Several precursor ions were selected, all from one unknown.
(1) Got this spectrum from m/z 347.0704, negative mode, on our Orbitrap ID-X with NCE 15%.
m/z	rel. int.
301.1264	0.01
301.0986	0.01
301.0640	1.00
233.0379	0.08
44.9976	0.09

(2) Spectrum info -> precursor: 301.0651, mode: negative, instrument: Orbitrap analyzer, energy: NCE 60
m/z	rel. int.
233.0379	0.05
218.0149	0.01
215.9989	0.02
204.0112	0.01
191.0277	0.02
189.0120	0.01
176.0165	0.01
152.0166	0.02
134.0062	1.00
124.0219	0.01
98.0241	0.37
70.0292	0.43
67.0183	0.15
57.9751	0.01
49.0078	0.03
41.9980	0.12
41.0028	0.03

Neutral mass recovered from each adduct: 302.0722 from 347.0704 as [M+HCOO]-; 302.0724 from 301.0651 as [M-H]-.
1. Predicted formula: C15H14N2O3S
2. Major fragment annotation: from the [M-H]- precursor, 233.0379 C11H9N2O2S-, 98.0241 C4H4NO2-, 70.0292 C3H4NO-, 67.0183 C4H3O-, 41.9980 CNO-
3. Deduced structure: CC(O)(CNC(=O)c1ccc2ncsc2c1)c1ccco1
